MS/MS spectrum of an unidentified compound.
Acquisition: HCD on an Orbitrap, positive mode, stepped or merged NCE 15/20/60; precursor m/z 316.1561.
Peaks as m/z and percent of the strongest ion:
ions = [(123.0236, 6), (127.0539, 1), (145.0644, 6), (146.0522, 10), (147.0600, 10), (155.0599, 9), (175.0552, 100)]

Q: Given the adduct [M+H]+, what is the neutral mass? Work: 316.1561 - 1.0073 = 315.1488 Da.
Within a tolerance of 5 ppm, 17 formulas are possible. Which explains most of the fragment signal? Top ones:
C8H22FN7O3S -0.2 ppm, 82%
C16H18FN5O -2.3 ppm, 100%
C8H20ClF2N9 -3.2 ppm, 84%
C11H21N7O2S +3.4 ppm, 12%
The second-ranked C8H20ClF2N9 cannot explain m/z 145.0644, whereas C16H18FN5O assigns it as C10H9O+.
Most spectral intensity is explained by C16H18FN5O; it sits at -2.3 ppm with RDBE 10.
Fragment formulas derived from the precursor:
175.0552 C11H8FO+, loss of C5H11N5
147.0600 C10H8F+, loss of C6H11N5O
146.0522 C10H7F+, loss of C6H12N5O
145.0644 C10H9O+, loss of C6H10FN5
Suggested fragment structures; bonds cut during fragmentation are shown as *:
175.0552 *Cc1ccc(-c2ccc(F)cc2)o1
145.0644 *c1ccc(-c2ccc(*)o2)cc1
ID: CCCCn1nnnc1NCc1ccc(-c2ccc(F)cc2)o1  FORMULA: C16H18FN5O
